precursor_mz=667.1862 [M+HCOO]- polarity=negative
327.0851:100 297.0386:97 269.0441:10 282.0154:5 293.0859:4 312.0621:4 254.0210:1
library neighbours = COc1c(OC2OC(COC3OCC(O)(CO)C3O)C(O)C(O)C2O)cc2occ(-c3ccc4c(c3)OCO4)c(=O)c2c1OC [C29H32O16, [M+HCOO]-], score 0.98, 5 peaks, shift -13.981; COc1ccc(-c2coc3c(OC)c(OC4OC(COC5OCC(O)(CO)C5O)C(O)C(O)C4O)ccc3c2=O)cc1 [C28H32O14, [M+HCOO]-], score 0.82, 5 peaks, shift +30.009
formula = C29H34O15
fragments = 327.0851 C18H15O6-, 312.0621 C17H12O6-, 293.0859 C11H17O9-
class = Phenylpropanoids and polyketides > Isoflavonoids > Isoflavonoid O-glycosides
smiles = COc1ccc(-c2coc3c(OC)c(OC)cc(OC4OC(CO)C(O)C(O)C4OC4OCC(O)C(O)C4O)c3c2=O)cc1
instrument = Orbitrap ID-X
collision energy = stepped or merged NCE 15/20/60
